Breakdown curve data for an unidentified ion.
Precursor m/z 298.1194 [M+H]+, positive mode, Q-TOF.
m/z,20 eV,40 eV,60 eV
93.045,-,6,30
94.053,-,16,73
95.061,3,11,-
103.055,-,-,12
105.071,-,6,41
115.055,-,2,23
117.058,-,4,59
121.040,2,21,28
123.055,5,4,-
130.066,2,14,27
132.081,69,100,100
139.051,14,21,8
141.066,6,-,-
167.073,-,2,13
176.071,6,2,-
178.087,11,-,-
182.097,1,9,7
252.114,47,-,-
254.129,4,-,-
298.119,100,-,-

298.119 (C16H16N3O3+) dominates at low energy and 132.081 (C9H10N+) at high energy.
1. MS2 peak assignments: 252.114 C15H14N3O+; 178.087 C10H12NO2+; 132.081 C9H10N+; 130.066 C9H8N+; 121.040 C6H5N2O+; 117.058 C8H7N+; 115.055 C9H7+; 105.071 C8H9+
2. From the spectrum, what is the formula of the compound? C16H15N3O3
3. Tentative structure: O=C(O)C1c2ccccc2CCN1C(=O)Cc1cncnc1
